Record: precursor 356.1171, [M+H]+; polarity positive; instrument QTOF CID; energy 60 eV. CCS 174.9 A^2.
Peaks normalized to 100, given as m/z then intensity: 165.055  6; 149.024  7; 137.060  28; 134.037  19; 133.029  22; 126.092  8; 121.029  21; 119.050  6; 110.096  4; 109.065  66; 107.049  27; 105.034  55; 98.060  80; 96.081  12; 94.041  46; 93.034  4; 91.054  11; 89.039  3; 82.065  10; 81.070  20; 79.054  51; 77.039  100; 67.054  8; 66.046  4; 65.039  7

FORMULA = C16H21NO6S
SMILES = COc1ccc(S(=O)(=O)N2CCOC3CCCC32)cc1CC(=O)O
NAME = 2-{5-[(4aR,7aS)-octahydrocyclopenta[b][1,4]oxazine-4-sulfonyl]-2-methoxyphenyl}acetic acid
